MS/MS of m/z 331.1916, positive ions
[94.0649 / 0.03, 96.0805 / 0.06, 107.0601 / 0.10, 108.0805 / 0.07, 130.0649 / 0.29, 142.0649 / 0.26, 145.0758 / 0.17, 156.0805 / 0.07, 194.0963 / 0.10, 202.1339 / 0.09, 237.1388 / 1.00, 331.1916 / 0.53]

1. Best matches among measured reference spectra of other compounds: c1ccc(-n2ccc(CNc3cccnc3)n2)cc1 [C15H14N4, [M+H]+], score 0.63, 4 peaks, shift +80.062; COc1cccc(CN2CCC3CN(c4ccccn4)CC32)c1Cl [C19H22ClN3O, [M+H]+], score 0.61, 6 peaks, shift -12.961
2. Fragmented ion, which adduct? [M+H]+
3. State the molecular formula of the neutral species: C21H22N4
4. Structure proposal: c1ccc(N2CC3CCN(Cc4ccnc5ccccc45)C3C2)nc1
5. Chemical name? 4-{[5-(pyridin-2-yl)-octahydropyrrolo[2,3-c]pyrrol-1-yl]methyl}quinoline
6. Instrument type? Orbitrap ID-X
7. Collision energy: stepped or merged NCE 20/30/60
